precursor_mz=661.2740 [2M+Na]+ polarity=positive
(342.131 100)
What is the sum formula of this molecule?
C17H21NO5
Can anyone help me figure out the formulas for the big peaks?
342.131 C17H21NNaO5+
Total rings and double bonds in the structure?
8
Instrument:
Bruker timsTOF Pro 2
CE:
40 eV
Collision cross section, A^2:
243.6
